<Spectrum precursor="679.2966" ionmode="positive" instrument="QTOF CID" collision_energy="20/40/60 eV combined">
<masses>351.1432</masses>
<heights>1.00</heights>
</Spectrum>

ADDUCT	[2M+Na]+
FORMULA	C17H20N4O3
